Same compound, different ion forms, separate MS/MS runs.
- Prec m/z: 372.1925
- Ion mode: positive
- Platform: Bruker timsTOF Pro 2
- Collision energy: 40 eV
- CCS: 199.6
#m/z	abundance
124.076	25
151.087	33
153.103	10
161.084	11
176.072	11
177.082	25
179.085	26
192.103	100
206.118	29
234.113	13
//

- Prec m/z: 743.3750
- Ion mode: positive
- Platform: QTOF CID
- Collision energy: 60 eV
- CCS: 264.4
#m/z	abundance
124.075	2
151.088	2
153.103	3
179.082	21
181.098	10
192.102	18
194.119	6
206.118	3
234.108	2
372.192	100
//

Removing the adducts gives 371.1852 from 372.1925 as [M+H]+; 371.1839 from 743.3750 as [2M+H]+.
- MolecularFormula: C20H25N3O4
- Assigned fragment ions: from the [M+H]+ precursor, 234.113 C13H16NO3+; 206.118 C12H16NO2+; 192.103 C11H14NO2+; 176.072 C10H10NO2+; 151.087 C8H11N2O+
- Structure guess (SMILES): COc1cc2c(cc1OC)CN(C(=O)Cn1cnc(C(C)C)cc1=O)CC2
